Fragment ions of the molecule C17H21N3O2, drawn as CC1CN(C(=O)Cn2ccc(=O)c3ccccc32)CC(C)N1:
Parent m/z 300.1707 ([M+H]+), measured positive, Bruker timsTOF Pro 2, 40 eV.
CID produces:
70.0663=6%[C4H8N+] 84.0812=31%[C5H10N+] 96.0815=6%[C6H10N+] 98.0843=5%[C5H10N2+] 111.0923=8%[C6H11N2+] 112.1001=18%[C6H12N2+] 113.1079=72%[C6H13N2+] 115.1236=7%[C6H15N2+] 127.1234=7%[C7H15N2+] 130.0658=18%[C9H8N+] 132.0449=6% 132.0816=7%[C9H10N+] 158.0608=60%[C10H8NO+] 160.0763=31%[C10H10NO+] 186.0555=100%[C11H8NO2+] 300.1720=16%[C17H22N3O2+]
